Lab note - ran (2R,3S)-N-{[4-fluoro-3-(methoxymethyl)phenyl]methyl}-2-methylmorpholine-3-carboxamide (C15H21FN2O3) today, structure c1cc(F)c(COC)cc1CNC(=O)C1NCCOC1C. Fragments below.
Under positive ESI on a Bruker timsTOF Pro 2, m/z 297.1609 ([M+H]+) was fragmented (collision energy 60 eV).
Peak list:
123.0614 100 C8H8F+
100.0766 94 C5H10NO+
77.0396 77
103.0545 68 C8H7+
82.0665 37 C5H8N+
97.0447 14 C6H6F+
72.0818 12 C4H10N+
80.0510 9
102.0463 7 C8H6+
101.0390 5 C8H5+
122.0519 5 C8H7F+
121.0454 5 C8H6F+
